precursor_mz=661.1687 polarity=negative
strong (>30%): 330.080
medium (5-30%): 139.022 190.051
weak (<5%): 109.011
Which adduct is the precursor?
[2M-H]-
Provide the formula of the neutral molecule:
C17H17NO4S
What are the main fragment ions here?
330.080 C17H16NO4S-; 190.051 C10H8NO3-; 139.022 C7H7OS-
Inferred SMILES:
C(=O)(NCCc1cccc(C(=O)O)c1)c1cc2c(s1)CCOC2
Record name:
3-[2-({4H,6H,7H-thieno[3,2-c]pyran-2-yl}formamido)ethyl]benzoic acid
MS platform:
Bruker timsTOF Pro 2
Energy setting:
stepped 20/40/60 eV
Collision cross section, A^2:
247.0
